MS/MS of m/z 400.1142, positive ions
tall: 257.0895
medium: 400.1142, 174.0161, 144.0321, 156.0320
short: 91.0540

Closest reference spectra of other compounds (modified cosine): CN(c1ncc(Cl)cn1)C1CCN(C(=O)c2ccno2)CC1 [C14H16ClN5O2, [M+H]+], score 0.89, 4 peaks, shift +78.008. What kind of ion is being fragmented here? [M+H]+. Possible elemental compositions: C17H17ClF3N5O (-1.1 ppm), C20H13N7O3 (-2.7 ppm), C14H27Cl2N5S2 (-3.9 ppm), C12H14FN9O6 (+4.6 ppm); 80 CHNOPSFCl formulas within 5 ppm. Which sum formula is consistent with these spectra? C17H17ClF3N5O. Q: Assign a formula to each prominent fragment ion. 257.0895 C12H12F3N2O+; 174.0161 C7H3F3NO+; 156.0320 C6H7ClN3+; 144.0321 C5H7ClN3+. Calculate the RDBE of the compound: 10. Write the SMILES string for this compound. Clc1cnc(N(C)C2CCN(C(=O)c3ccc(C(F)(F)F)nc3)CC2)nc1. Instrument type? Orbitrap ID-X. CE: NCE 20.
